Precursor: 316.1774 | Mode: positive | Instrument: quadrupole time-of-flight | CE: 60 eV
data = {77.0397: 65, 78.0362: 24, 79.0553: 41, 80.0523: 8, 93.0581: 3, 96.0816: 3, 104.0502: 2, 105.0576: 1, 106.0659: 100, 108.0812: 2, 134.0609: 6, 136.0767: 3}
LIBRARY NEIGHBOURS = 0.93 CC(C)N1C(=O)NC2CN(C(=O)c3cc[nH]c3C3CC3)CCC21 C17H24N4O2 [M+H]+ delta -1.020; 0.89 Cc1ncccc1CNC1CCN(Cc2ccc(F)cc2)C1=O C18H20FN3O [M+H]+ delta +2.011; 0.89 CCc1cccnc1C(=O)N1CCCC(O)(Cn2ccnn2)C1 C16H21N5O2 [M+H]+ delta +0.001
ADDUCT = [M+H]+
FORMULA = C16H21N5O2
SMILES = C1N(C(=O)c2cncc(CC)c2)CCCC1(O)Cn1ccnn1
